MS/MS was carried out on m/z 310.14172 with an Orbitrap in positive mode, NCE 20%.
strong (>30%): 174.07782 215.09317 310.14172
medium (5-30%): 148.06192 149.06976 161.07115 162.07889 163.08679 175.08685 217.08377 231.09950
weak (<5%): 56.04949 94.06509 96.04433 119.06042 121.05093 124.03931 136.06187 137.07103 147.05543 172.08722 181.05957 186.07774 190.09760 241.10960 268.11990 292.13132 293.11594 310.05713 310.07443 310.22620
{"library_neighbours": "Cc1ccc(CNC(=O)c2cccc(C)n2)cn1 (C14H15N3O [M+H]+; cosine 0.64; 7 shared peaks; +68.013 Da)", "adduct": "[M+H]+", "neutral_mass": "309.1338", "formula": "C15H15N7O", "smiles": "CN(C(=O)c1ccccn1)C1CN(c2ccc3nncn3n2)C1"}
